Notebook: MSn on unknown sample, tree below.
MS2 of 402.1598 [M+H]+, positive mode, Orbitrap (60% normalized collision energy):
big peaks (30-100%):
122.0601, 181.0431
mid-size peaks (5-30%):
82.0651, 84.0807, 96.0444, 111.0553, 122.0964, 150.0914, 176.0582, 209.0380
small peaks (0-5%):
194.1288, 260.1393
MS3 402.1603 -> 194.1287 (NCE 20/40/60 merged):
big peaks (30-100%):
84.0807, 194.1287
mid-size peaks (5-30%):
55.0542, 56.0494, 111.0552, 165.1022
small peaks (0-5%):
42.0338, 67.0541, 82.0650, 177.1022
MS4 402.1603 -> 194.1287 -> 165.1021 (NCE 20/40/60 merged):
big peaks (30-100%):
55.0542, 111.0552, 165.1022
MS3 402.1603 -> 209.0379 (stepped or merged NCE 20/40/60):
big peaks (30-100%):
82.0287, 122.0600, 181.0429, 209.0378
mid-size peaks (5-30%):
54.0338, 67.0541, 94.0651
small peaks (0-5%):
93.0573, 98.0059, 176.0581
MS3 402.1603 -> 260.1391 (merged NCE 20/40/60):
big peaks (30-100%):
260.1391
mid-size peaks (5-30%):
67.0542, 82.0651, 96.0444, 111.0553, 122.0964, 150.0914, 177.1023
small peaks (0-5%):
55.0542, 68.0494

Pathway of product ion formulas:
C19H24N5O3S+ -(C9H8N2O2S)-> C10H16N3O+ -(CH3N)-> C9H13N2O+
C19H24N5O3S+ -(C10H15N3O)-> C9H9N2O2S+
C19H24N5O3S+ -(C5H6N2OS)-> C14H18N3O2+
FORMULA	C19H23N5O3S
SMILES	Cc1ccc(OCC2CCN(C(=O)CC3CSc4ncc(C)c(=O)n43)C2)nn1
